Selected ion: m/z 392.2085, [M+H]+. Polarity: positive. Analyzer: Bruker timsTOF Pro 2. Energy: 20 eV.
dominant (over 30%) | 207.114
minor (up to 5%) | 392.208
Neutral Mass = 391.2008
Formula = C22H25N5O2
Smiles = CCn1ccnc1C1OCCCC1C(=O)Nc1cc(C)nc(-c2ccccc2)n1
Name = rac-(2R,3R)-2-(1-ethyl-1H-imidazol-2-yl)-N-(6-methyl-2-phenylpyrimidin-4-yl)oxane-3-carboxamide
